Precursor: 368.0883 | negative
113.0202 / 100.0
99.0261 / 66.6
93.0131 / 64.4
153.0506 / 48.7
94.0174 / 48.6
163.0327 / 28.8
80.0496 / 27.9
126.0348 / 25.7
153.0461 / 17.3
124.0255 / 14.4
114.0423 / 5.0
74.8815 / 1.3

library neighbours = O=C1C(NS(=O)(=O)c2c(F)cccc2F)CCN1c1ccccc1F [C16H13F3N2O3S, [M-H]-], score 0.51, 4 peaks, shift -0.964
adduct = [M+HCOO]-
neutral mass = 323.0904
formula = C15H15F2N3OS
smiles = s1cc(CNC(=O)NCc2cc(F)ccc2F)nc1C1CC1
instrument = Bruker timsTOF Pro 2
collision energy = 60 eV
ccs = 190.9
